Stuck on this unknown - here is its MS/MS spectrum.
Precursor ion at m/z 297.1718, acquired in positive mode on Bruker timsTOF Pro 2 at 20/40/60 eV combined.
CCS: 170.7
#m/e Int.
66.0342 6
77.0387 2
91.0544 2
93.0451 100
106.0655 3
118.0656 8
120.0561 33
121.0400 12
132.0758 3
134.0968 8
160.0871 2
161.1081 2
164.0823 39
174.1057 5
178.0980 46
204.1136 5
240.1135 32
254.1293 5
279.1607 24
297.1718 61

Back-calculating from [M+H]+, 297.1718 - 1.0073 yields a neutral mass of 296.1645 Da.
20 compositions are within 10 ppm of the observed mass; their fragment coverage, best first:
C17H20N4O +2.7 ppm, 98%
C14H21FN4O2 -1.1 ppm, 81%
C14H24N4OS -8.6 ppm, 79%
C10H17FN10 +8.0 ppm, 49%
C15H25N2O2P -2.8 ppm, 42%
On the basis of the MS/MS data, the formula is C17H20N4O (+2.7 ppm; 10 rings and double bonds).
Assigned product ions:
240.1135 C14H14N3O+, loss of C3H7N
178.0980 C9H12N3O+, loss of C8H9N
164.0823 C8H10N3O+, loss of C9H11N
120.0561 C6H6N3+, loss of C11H15NO
93.0451 C5H5N2+, loss of C12H16N2O
Substructure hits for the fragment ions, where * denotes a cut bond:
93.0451 *c1cc(N)ccn1
Output: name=2-(2-methyl-4-phenylpiperazine-1-carbonyl)pyridin-4-amine; formula=C17H20N4O; smiles=N1(c2ccccc2)CCN(C(=O)c2cc(N)ccn2)C(C)C1
